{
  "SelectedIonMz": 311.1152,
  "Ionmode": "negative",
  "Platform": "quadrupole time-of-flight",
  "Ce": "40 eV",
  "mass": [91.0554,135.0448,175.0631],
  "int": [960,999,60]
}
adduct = [M-H]-
formula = C16H16N4O3
smiles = Cc1ccccc1C(=O)OCCc1c(C)[nH]c2ncnn2c1=O
